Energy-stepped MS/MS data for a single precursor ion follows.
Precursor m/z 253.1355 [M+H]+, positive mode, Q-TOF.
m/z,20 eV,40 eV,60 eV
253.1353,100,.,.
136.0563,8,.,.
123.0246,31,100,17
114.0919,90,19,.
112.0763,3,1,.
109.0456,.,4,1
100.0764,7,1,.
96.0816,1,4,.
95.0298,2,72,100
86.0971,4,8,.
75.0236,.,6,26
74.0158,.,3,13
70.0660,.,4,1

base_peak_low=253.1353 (C13H18FN2O2+); base_peak_high=95.0298 (C6H4F+)
Question: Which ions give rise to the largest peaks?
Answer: 123.0246 C7H4FO+; 114.0919 C6H12NO+; 95.0298 C6H4F+
Question: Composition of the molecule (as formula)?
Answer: C13H17FN2O2
Question: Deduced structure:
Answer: CN1CCOC(CNC(=O)c2cccc(F)c2)C1
